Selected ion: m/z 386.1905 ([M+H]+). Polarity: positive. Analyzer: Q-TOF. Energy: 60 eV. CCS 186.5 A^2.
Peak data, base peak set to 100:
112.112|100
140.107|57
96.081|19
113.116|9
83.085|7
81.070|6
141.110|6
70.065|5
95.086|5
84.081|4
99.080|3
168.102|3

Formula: C21H27N3O2S
Smiles: c1(CCNC(=O)CN2CCCCCCC2=O)ccc(-c2csc(C)n2)cc1
